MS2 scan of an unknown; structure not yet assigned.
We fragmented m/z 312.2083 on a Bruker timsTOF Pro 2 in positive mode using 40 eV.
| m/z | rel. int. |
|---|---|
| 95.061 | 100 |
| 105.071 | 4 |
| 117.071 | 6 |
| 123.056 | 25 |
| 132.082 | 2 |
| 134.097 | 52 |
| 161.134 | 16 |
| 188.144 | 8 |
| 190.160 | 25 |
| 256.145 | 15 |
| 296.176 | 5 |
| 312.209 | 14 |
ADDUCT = [M+H]+
FORMULA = C19H25N3O
SMILES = Cn1cc(CC(=O)N2CCc3ccc(C(C)(C)C)cc3C2)cn1
